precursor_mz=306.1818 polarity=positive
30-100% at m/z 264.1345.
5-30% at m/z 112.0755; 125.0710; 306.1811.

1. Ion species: [M+H]+
2. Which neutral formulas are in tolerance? C9H23N9OS (-0.3 ppm), C16H23N3O3 (+1.9 ppm), C11H24ClN7O (+4.7 ppm), C9H20FN9O2 (+7.0 ppm), C16H26ClF2N (+7.7 ppm); 16 CHNOPSFCl formulas within 10 ppm
3. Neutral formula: C16H23N3O3
4. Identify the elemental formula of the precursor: C16H24N3O3+
5. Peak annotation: 264.1345 C13H18N3O3+, 125.0710 C6H9N2O+, 112.0755 C6H10NO+
6. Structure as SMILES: CCOCC(=O)N1CCC(C(=O)Nc2cc(C)ccn2)CC1
7. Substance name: 1-(2-ethoxyacetyl)-N-(4-methylpyridin-2-yl)piperidine-4-carboxamide
8. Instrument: Bruker timsTOF Pro 2
9. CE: 20 eV
10. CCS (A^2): 177.1
